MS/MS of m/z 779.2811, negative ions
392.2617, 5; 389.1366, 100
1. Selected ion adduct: [2M-H]-
2. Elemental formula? C20H18N6O3
3. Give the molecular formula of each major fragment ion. 389.1366 C20H17N6O3-
4. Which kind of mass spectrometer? Bruker timsTOF Pro 2
5. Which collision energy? 40 eV
6. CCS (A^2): 266.5
